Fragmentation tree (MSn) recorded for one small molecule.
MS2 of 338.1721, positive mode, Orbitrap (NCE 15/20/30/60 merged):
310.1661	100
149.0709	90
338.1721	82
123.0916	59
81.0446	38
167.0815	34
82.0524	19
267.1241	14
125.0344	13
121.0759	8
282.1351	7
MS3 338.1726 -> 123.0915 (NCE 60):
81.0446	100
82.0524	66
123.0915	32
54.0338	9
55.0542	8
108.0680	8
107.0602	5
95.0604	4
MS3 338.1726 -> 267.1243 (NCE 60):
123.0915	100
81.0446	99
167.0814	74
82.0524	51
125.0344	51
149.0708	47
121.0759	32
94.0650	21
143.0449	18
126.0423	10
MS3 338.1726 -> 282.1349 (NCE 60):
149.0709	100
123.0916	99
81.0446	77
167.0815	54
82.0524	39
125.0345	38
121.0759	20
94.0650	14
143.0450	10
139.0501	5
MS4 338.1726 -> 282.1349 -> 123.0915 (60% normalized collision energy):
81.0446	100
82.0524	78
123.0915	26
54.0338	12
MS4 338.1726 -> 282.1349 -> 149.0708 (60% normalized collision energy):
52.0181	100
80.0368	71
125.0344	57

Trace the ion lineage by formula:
C17H20N7O+ -(C10H9N5O)-> C7H11N2+
C17H20N7O+ -(C2H4N2)-> C15H16N5O+ -(C8H5N3O)-> C7H11N2+
C17H20N7O+ -(C2H4N2)-> C15H16N5O+ -(C7H7N3)-> C8H9N2O+
Ionization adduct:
[M+H]+
Which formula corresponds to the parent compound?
C17H19N7O
Top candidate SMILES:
CCn1nnnc1-c1cccc(NC(=O)c2cnc3n2CCCC3)c1
